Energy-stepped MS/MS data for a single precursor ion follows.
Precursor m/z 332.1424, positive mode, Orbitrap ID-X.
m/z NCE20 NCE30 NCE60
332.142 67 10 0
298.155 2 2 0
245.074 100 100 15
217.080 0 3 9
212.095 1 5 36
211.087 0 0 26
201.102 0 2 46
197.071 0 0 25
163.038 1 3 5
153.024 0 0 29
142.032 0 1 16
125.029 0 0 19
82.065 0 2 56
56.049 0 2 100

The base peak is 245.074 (C13H13N2OS+) when the collision energy is low and 56.049 (C3H6N+) when it is high.
{"adduct": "[M+H]+", "formula": "C17H21N3O2S", "smiles": "Cc1c(CC(=S)N2CCOCC2)c(=O)n(-c2ccccc2)n1C", "name": "1,5-dimethyl-4-[2-(4-morpholinyl)-2-thioxoethyl]-2-phenyl-1,2-dihydro-3H-pyrazol-3-one"}
